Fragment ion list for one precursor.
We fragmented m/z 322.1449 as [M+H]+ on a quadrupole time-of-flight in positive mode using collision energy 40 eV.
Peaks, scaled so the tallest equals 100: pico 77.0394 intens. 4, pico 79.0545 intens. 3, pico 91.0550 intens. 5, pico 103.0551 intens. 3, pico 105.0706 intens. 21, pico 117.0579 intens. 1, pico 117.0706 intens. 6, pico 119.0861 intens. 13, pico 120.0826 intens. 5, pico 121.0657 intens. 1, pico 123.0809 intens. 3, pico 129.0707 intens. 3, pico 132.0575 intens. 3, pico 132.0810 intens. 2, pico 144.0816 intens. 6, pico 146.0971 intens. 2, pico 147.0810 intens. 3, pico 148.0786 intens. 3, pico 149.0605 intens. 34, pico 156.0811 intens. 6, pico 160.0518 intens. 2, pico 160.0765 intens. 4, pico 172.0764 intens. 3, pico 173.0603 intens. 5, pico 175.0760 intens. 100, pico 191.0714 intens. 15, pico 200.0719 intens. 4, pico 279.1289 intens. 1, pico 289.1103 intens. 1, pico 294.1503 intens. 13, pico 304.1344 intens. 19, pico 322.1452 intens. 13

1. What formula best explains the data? C20H19NO3
2. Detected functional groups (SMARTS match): amide, benzene ring
3. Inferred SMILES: Cc1ccc(C)c(NC(=O)c2cc(=O)c3c(C)cc(C)cc3o2)c1
